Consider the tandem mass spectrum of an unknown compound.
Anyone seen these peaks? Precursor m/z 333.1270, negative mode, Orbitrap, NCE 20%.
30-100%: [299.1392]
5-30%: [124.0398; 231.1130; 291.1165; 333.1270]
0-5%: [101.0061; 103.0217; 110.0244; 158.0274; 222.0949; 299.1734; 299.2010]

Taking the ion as [M-H]-, the neutral mass is 333.1270 + 1.0073 = 334.1343 Da.
Accurate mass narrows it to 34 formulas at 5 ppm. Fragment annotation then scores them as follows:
C17H22N2O3S -2.5 ppm, 98%
C8H24FN6O3PS -2.8 ppm, 92%
C9H24ClFN6O2S -3.4 ppm, 91%
Looks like C17H22N2O3S is the answer: fragments fit, -2.5 ppm, RDBE 8.
MS2 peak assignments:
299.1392 C17H19N2O3-, loss of hydrogen sulfide (H2S)
291.1165 C15H19N2O2S-, loss of C2H2O
231.1130 C13H15N2O2-, loss of C4H6OS
124.0398 C6H6NO2-, loss of C11H15NOS
Fragmentation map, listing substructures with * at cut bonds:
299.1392 *CC(=O)N(CC(=O)Nc1ccc(CCCC)cc1)C(=O)C(*)C
291.1165 *SC(C)C(=O)N(*)CC(=O)Nc1ccc(CCCC)cc1
Solution: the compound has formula C17H22N2O3S and SMILES CCCCc1ccc(NC(=O)CN2C(=O)CSC(C)C2=O)cc1.
